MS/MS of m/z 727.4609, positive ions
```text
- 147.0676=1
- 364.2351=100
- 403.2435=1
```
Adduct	[2M+H]+
Neutral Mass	363.2270
Formula	C18H29N5O3
Fragments	364.2351 C18H30N5O3+
Smiles	COCCC1(C(=O)N2CCC(N(C)Cc3cc(=O)[nH]c(N)n3)C2)CCC1
Instrument	Bruker timsTOF Pro 2
Collision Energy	20 eV
Ccs	266.8
